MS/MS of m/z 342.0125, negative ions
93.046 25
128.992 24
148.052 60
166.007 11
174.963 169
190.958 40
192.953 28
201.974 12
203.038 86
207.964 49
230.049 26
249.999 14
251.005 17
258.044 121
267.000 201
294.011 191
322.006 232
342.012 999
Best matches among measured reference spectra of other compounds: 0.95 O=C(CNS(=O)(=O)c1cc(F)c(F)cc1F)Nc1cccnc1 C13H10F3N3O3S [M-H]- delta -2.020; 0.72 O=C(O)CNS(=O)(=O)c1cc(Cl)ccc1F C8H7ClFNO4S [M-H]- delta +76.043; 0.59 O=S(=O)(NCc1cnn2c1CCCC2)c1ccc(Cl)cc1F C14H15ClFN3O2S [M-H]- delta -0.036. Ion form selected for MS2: [M-H]-. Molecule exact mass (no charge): 343.0194. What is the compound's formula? C13H11ClFN3O3S. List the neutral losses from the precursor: FH (hydrogen fluoride) to 322.006. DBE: 9. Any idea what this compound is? 2-(5-chloro-2-fluorobenzenesulfonamido)-N-(pyridin-3-yl)acetamide. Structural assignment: O=C(CNS(=O)(=O)c1cc(Cl)ccc1F)Nc1cccnc1. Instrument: Bruker timsTOF Pro 2. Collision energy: 20 eV. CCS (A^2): 172.2.
